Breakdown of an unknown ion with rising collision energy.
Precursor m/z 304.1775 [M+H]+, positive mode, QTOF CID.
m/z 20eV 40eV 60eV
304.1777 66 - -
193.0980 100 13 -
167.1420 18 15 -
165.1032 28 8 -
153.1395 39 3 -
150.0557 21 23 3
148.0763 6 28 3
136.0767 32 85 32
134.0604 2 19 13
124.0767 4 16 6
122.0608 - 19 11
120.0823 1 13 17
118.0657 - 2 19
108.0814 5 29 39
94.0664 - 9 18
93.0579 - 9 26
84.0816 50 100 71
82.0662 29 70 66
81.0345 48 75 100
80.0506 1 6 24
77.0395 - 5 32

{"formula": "C15H21N5O2", "smiles": "Cc1c(C(=O)N(C)Cc2ccco2)nnn1C1CCNCC1"}
